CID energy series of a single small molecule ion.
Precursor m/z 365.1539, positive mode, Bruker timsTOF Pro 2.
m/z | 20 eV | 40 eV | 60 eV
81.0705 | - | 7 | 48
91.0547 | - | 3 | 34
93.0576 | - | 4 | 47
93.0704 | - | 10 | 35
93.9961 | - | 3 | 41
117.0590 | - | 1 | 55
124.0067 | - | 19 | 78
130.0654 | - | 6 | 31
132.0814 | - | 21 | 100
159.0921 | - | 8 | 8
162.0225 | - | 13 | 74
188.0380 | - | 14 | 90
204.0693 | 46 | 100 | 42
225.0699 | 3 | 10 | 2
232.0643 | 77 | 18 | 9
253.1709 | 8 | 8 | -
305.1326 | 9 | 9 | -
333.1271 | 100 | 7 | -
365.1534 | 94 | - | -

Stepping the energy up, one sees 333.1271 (C17H21N2O3S+) lose its lead to 132.0814 (C9H10N+).
1. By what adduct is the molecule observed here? [M+H]+
2. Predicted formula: C18H24N2O4S
3. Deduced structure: COC(=O)C1CC2CCC1N(S(=O)(=O)N1CCc3ccccc3C1)C2
4. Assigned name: methyl 2-(1,2,3,4-tetrahydroisoquinoline-2-sulfonyl)-2-azabicyclo[2.2.2]octane-6-carboxylate
